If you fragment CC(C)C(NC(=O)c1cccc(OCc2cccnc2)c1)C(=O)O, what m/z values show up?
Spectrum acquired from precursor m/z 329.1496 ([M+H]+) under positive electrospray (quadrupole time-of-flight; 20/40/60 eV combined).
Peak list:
92.0507[26]
128.0603[2]
129.0707[3]
154.0660[4]
155.0731[2]
156.0817[15]
166.0663[2]
167.0735[3]
183.0689[2]
184.0767[9]
212.0719[100]
230.0822[8]
283.1447[12]
329.1501[25]
